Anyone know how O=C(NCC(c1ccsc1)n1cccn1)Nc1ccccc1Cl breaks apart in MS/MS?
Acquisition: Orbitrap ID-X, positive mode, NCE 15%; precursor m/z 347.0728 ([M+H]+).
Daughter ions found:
69.0445:31 126.0370:91 128.0260:5 152.0163:14 194.0746:6 220.0540:66 279.0355:100 347.0728:8
